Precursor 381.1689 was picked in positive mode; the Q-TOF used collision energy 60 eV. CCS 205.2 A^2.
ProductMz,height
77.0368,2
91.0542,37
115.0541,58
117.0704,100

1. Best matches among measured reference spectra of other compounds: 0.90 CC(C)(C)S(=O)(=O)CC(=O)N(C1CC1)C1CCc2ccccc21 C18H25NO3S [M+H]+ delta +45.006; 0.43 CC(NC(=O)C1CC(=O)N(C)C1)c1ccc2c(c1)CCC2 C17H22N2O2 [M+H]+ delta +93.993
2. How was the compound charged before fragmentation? [M+Na]+
3. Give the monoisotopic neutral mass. 358.1794
4. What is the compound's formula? C22H22N4O
5. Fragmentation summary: 117.0704 C9H9+, 115.0541 C9H7+, 91.0542 C7H7+
6. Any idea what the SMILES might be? C=Cc1ccc(Cn2c(=O)n3nc(CCCC)nc3c3ccccc32)cc1
